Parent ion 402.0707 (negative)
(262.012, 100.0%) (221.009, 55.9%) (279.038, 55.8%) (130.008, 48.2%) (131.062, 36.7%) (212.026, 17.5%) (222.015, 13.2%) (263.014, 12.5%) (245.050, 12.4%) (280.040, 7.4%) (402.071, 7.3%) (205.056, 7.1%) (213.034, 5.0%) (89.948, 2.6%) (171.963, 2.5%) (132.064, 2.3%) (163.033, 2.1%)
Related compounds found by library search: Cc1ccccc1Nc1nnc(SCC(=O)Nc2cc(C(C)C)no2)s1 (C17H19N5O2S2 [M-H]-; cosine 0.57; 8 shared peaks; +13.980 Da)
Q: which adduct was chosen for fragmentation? [M-H]-
Which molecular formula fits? C17H17N5O3S2
Give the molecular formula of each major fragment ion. 279.038 C11H11N4OS2-; 262.012 C11H8N3OS2-; 213.034 C8H9N2O3S-
Write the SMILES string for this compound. Cc1ccc(Nc2nnc(SCC(=O)NC(=O)NCc3ccco3)s2)cc1
Which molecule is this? 1-[(furan-2-yl)methyl]-3-[2-({5-[(4-methylphenyl)amino]-1,3,4-thiadiazol-2-yl}sulfanyl)acetyl]urea
Instrument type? Bruker timsTOF Pro 2
Energy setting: 20 eV
Collision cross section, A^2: 202.3
